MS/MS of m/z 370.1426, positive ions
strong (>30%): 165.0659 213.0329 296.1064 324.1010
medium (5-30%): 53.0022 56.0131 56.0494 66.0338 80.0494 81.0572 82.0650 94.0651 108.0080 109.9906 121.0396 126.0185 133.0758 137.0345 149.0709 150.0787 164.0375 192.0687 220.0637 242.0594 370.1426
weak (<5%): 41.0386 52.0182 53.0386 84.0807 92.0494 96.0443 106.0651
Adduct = [M+H]+
Formula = C16H23N3O5S
Fragments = 324.1010 C14H18N3O4S+, 296.1064 C13H18N3O3S+, 213.0329 C8H9N2O3S+
Groups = ester, lactam, sulfonamide, piperidine
Smiles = CCOC(=O)C1CCN(S(=O)(=O)c2cc3n(c2)CCCNC3=O)CC1
Name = ETHYL 1-({1-OXO-1H,2H,3H,4H,5H-PYRROLO[1,2-A][1,4]DIAZEPIN-8-YL}SULFONYL)PIPERIDINE-4-CARBOXYLATE
Instrument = Orbitrap ID-X, MSn scans merged into one pseudo-MS2
Collision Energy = stepped or merged NCE 20/30/40/60
